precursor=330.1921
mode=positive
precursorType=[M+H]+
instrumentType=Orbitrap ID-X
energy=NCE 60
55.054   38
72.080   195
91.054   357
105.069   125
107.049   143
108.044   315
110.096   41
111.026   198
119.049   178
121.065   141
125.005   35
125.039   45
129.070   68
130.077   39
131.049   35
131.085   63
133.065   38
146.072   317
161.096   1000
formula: C17H23N5O2
groups: imide, urea, piperidine, pyrimidine
smiles: CCc1cnc(N2CCC(N3CC(=O)N(C4CC4)C3=O)CC2)nc1
name: 3-cyclopropyl-1-[1-(5-ethylpyrimidin-2-yl)piperidin-4-yl]imidazolidine-2,4-dione
